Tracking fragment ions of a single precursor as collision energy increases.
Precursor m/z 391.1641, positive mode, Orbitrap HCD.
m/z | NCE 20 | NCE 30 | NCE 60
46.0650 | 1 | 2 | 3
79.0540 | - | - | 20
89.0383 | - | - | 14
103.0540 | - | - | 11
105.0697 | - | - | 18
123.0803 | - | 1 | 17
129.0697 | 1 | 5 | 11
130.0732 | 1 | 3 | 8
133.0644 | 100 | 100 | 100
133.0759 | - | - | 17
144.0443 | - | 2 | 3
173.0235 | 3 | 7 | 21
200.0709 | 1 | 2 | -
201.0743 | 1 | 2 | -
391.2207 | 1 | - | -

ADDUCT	[M+H]+
FRAGMENTS	173.0235 C10H5O3+; 133.0644 C9H9O+; 105.0697 C8H9+; 103.0540 C8H7+; 89.0383 C7H5+; 79.0540 C6H7+
FORMULA	C23H22N2O4
SMILES	CCc1ccc(C(=O)N2CCN(C(=O)c3coc(=O)c4ccccc34)CC2)cc1
